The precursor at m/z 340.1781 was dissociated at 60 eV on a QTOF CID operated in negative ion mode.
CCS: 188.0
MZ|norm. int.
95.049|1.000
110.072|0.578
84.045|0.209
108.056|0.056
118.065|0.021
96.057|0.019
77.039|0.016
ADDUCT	[M-H]-
FRAGMENTS	110.072 C5H8N3-, 108.056 C5H6N3-, 95.049 C6H7O-, 84.045 C4H6NO-
FORMULA	C18H23N5O2
GROUPS	lactam; urea; benzene ring; pyrazole
SMILES	C(C(NC(=O)Nc1cc(C)nn1C)c1ccccc1)N1CCCC1=O
NAME	3-(1,3-dimethyl-1H-pyrazol-5-yl)-1-[2-(2-oxopyrrolidin-1-yl)-1-phenylethyl]urea
